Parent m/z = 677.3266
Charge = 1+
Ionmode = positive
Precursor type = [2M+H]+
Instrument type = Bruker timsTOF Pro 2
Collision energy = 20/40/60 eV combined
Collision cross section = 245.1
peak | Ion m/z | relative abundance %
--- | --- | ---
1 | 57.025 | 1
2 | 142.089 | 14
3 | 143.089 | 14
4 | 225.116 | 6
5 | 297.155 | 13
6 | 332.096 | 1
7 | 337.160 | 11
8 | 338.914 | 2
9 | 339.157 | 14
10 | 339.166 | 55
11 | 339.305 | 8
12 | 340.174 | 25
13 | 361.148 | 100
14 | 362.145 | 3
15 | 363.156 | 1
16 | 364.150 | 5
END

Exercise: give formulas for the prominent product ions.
339.166 C15H23N4O5+
What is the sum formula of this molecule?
C15H22N4O5
Functional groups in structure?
amide; methoxy; pyrrolidine
Can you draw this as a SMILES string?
COC1CC(C(=O)N2CC(OCc3nc(C)no3)C2)N(C(C)=O)C1
